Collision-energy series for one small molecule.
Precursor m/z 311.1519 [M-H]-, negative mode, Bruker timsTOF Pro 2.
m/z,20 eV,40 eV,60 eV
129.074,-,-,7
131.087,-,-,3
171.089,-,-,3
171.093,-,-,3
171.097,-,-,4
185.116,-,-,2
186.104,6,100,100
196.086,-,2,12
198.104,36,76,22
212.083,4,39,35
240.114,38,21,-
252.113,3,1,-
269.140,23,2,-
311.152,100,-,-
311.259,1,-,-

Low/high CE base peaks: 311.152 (C17H19N4O2-) / 186.104 (C11H12N3-).
FRAGMENTS	269.140 C15H17N4O-, 240.114 C14H14N3O-, 212.083 C12H10N3O-, 198.104 C12H12N3-, 186.104 C11H12N3-
FORMULA	C17H20N4O2
NAME	1-acetyl-N-[3-(3,5-dimethylphenyl)-1H-pyrazol-5-yl]azetidine-3-carboxamide
SMILES	CC(=O)N1CC(C(=O)Nc2cc(-c3cc(C)cc(C)c3)n[nH]2)C1
